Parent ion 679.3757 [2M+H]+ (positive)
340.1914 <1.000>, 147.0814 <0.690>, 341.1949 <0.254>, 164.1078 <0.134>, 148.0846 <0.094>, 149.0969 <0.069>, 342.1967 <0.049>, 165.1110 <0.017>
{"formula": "C21H25NO3", "precursor_ion": "C42H51N2O6+", "fragments": "340.1914 C21H26NO3+, 164.1078 C10H14NO+, 147.0814 C10H11O+", "smiles": "N(CCc1ccc2c(c1)CCO2)C(=O)Cc1cccc(OCCC)c1", "name": "N-[2-(2,3-dihydro-1-benzofuran-5-yl)ethyl]-2-(3-propoxyphenyl)acetamide", "instrument": "Bruker timsTOF Pro 2", "collision_energy": "stepped 20/40/60 eV", "ccs": "263.1"}
